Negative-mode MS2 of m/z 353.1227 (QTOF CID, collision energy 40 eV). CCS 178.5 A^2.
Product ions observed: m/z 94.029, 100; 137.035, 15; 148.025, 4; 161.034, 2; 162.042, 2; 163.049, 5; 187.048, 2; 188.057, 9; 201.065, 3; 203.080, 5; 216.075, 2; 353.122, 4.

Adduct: [M-H]-
Formula: C16H17F3N4O2
Smiles: Cn1cc(C(F)(F)F)nc1C1CCCN(C(=O)c2cccc(=O)[nH]2)C1
